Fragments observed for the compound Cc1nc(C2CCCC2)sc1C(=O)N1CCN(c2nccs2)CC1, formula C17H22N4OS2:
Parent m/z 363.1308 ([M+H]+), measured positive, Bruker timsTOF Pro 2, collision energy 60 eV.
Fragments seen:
mass = { 194.064, 166.069, 132.081, 127.033, 126.001, 122.097, 113.042, 98.006, 96.081, 81.071, 79.054, 70.996, 69.070 };
h = { 17, 100, 2, 2, 4, 8, 5, 36, 5, 4, 3, 30, 3 };
ion = ["C10H12NOS+", "C9H12NS+", "", "C5H7N2S+", "C5H4NOS+", "", "", "C4H4NS+", "", "", "", "", "C5H9+"]
